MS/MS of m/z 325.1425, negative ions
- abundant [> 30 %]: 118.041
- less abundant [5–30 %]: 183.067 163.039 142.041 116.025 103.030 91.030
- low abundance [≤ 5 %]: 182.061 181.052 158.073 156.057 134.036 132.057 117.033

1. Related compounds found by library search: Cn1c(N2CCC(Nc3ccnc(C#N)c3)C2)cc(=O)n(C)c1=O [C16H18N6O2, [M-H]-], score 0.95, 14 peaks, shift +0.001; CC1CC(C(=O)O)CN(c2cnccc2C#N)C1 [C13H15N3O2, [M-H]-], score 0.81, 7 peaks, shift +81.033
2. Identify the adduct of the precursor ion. [M-H]-
3. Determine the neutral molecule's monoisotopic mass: 326.1491
4. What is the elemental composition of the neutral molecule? C16H18N6O2
5. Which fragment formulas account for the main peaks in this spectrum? 142.041 C8H4N3-; 118.041 C6H4N3-; 116.025 C6H2N3-; 103.030 C6H3N2-; 91.030 C5H3N2-
6. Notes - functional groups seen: nitrile; pyridine; pyrrolidine; pyrimidine
7. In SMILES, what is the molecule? Cn1c(N2CCC(Nc3ccc(C#N)nc3)C2)cc(=O)n(C)c1=O
8. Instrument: Bruker timsTOF Pro 2
9. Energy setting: 60 eV
10. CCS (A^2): 182.3
